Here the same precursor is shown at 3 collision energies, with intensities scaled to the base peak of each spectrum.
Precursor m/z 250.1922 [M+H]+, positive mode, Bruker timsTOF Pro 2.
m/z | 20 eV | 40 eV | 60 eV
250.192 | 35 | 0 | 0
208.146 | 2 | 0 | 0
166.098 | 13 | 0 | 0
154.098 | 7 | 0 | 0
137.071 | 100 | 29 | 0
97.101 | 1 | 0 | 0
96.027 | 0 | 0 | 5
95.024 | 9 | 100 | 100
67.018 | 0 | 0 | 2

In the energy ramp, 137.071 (C7H9N2O+) starts as the base peak and 95.024 (C4H3N2O+) ends as it.
FRAGMENTS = 166.098 C8H12N3O+; 137.071 C7H9N2O+; 95.024 C4H3N2O+
FORMULA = C14H23N3O
SMILES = C(=O)(NCC(C)(C)CC=C)c1ccn(C(C)C)n1
NAME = N-(2,2-dimethylpent-4-en-1-yl)-1-(propan-2-yl)-1H-pyrazole-3-carboxamide
